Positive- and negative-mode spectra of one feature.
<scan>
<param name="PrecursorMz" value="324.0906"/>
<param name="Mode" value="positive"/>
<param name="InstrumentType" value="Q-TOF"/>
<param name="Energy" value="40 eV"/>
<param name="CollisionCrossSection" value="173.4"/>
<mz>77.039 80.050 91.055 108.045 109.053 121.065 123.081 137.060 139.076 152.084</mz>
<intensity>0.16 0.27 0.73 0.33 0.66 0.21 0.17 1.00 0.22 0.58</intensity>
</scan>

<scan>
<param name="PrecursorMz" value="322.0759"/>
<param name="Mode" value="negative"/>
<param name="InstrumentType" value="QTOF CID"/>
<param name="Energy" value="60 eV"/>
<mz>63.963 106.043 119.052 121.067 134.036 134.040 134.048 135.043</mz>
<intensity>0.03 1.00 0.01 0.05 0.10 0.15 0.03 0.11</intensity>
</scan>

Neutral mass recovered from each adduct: 323.0833 from 324.0906 as [M+H]+; 323.0832 from 322.0759 as [M-H]-.
formula	C15H17NO5S
fragments	from the [M+H]+ precursor, 152.084 C9H12O2+, 137.060 C8H9O2+, 109.053 C6H7NO+, 108.045 C6H6NO+, 91.055 C7H7+
smiles	COc1cc(S(=O)(=O)Nc2ccccc2O)c(OC)cc1C
